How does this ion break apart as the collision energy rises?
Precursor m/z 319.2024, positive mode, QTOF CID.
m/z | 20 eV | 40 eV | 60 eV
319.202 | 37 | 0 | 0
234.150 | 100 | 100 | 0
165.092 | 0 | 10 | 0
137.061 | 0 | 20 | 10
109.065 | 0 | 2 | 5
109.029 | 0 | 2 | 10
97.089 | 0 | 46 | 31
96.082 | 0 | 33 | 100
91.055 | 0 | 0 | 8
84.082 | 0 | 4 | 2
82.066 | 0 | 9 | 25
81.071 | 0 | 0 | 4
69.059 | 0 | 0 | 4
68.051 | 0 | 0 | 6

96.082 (C6H10N+) becomes the base peak at high energy, while 234.150 (C14H20NO2+) holds that role at low energy.
adduct	[M+H]+
fragments	234.150 C14H20NO2+; 137.061 C8H9O2+; 97.089 C6H11N+; 96.082 C6H10N+; 82.066 C5H8N+
formula	C18H26N2O3
smiles	CCOc1ccc(OCCN2CCCC2C(=O)NC2CC2)cc1
name	N-cyclopropyl-1-[2-(4-ethoxyphenoxy)ethyl]pyrrolidine-2-carboxamide
